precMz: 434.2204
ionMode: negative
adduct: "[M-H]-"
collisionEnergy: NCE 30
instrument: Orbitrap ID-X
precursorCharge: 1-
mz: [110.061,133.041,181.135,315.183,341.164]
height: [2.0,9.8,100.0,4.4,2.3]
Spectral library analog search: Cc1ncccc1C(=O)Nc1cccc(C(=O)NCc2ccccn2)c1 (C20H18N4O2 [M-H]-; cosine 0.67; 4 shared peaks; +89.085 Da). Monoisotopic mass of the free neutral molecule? 435.2270. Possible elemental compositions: C17H35ClN7O2P (-0.4 ppm), C16H31ClFN9O2 (+0.8 ppm), C24H29N5O3 (+1.5 ppm), C19H30ClN9O (+3.4 ppm), C18H37ClF3N3OS (-4.9 ppm); 49 CHNOPSFCl formulas within 5 ppm. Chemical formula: C24H29N5O3. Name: N3-(CYCLOPROPYLMETHYL)-N1-{4-[(PHENYLCARBAMOYL)AMINO]PHENYL}PIPERIDINE-1,3-DICARBOXAMIDE. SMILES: O=C(Nc1ccccc1)Nc1ccc(NC(=O)N2CCCC(C(=O)NCC3CC3)C2)cc1.
